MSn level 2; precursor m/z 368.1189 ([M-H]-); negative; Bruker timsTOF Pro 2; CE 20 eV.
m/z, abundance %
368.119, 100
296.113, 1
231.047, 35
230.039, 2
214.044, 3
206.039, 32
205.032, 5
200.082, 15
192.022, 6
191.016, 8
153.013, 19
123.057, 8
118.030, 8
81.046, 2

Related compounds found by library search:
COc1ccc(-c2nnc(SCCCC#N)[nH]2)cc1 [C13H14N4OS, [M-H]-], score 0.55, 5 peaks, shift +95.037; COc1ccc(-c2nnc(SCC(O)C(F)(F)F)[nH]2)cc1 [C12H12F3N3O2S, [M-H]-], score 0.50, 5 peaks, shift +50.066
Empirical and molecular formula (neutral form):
C18H19N5O2S
What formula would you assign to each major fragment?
206.039 C9H8N3OS-; 200.082 C11H10N3O-; 153.013 C6H5N2OS-; 123.057 C6H7N2O-
Compound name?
2-({[5-(2-methoxyphenyl)-4-(prop-2-en-1-yl)-4H-1,2,4-triazol-3-yl]sulfanyl}methyl)-6-methylpyrimidin-4-ol
Best-matching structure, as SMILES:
C=CCn1c(SCc2nc(C)cc(O)n2)nnc1-c1ccccc1OC
